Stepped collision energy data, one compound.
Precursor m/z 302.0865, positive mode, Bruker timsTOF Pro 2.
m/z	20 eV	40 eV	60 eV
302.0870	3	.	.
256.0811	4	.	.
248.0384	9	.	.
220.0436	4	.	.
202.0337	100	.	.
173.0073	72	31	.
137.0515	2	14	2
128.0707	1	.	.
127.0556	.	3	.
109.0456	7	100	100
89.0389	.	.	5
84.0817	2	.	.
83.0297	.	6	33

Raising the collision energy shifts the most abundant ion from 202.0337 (C8H9FNO2S+) to 109.0456 (C7H6F+).
What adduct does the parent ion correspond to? [M+H]+
List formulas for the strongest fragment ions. 202.0337 C8H9FNO2S+; 173.0073 C7H6FO2S+; 137.0515 C4H11NO2S+; 109.0456 C7H6F+
Formula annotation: C13H16FNO4S
Identify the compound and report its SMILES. Cc1cc(S(=O)(=O)N(CC(=O)O)C2CCC2)ccc1F
